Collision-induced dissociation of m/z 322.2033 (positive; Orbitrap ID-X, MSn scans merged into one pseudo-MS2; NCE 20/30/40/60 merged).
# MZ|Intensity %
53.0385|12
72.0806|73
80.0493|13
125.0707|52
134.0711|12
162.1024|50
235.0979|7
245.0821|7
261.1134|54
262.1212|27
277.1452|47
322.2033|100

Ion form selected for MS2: [M+H]+
Mass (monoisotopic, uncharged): 321.1953
Elemental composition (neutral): C19H23N5
Determine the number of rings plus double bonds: 11
Q: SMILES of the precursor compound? CC(C)c1cc(NCCN(C)C)n2c(nc3ccccc32)c1C#N
